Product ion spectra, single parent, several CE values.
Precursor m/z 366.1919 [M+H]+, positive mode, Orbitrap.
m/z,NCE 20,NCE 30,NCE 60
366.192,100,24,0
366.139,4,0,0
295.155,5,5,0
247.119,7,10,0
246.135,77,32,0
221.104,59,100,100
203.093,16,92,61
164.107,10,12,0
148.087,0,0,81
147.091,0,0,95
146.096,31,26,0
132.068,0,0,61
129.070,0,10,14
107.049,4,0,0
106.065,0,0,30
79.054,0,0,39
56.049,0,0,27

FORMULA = C20H23N5O2
SMILES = C1C(c2ccccc2)OCCN1C(=O)c1cc(-c2c(C)nn(C)c2C)n[nH]1
